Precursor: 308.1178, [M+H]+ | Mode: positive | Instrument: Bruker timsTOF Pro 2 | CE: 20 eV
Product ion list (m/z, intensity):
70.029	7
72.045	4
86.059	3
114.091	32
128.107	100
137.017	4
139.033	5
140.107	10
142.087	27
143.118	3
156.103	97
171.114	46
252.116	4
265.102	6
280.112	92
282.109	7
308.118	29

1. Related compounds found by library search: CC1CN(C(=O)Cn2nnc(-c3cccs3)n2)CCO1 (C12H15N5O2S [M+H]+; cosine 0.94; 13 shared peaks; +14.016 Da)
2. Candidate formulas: C13H17N5O2S (+0.7 ppm), C11H19FN3O4P (+2.6 ppm), C12H19ClF5N (-6.8 ppm); 40 CHNOPSFCl formulas within 10 ppm
3. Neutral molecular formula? C13H17N5O2S
4. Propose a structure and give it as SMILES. CCC1CN(C(=O)Cn2nnc(-c3cccs3)n2)CCO1
